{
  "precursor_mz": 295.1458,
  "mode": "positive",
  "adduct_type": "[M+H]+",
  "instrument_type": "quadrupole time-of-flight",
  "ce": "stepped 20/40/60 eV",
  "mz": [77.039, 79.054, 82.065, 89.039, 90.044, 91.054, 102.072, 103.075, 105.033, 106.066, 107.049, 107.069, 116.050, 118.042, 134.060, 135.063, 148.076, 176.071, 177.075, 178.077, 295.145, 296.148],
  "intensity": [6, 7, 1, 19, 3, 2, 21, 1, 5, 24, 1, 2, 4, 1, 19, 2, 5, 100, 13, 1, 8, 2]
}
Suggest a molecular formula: C15H19FN2O3. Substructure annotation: amide; alcohol; benzene ring; pyrrolidine. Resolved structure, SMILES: CC(=O)NCc1ccc(C(=O)N2CC(F)CC2CO)cc1.
